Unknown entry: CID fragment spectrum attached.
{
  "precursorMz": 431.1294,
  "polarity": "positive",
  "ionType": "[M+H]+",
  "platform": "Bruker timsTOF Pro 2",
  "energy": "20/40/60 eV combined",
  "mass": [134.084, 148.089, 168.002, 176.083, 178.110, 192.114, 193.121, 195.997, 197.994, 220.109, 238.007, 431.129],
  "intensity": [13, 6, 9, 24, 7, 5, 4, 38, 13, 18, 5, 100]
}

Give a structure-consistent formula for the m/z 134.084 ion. C8H10N2+. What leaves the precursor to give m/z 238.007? C10H15N3O. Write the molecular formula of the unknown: C21H20ClFN4O3. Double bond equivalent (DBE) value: 13. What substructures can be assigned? amide, aniline nitrogen, benzene ring, pyridine, morpholine, aryl fluoride, aryl chloride. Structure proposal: c1(CNC(=O)c2c(-c3c(F)cccc3Cl)noc2C)ccnc(N2CCOCC2)c1. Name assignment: 3-(2-chloro-6-fluorophenyl)-5-methyl-N-{[2-(morpholin-4-yl)pyridin-4-yl]methyl}-1,2-oxazole-4-carboxamide.
